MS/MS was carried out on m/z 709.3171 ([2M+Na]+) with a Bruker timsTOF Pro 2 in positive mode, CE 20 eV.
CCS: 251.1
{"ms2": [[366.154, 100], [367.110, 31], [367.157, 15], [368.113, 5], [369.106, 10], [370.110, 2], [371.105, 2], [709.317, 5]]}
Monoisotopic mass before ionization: 343.1644
What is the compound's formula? C17H21N5O3
